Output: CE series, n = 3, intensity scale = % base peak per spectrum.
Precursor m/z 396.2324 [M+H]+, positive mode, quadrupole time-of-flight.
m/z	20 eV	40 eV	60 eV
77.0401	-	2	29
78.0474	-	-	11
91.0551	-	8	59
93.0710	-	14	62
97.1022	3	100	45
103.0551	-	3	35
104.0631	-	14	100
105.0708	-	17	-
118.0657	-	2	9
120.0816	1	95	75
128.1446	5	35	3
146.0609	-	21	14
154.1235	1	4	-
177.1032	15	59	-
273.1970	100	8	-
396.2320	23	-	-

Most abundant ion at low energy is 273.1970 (C17H25N2O+); at high energy it is 104.0631 (C8H8+).
{"fragments": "273.1970 C17H25N2O+, 177.1032 C10H13N2O+, 146.0609 C9H8NO+, 128.1446 C8H18N+, 120.0816 C8H10N+, 105.0708 C8H9+, 104.0631 C8H8+, 103.0551 C8H7+", "formula": "C20H33N3O3S", "smiles": "CC1CCC(N(C)C(=O)NCc2ccc(CS(=O)(=O)NC(C)C)cc2)CC1"}
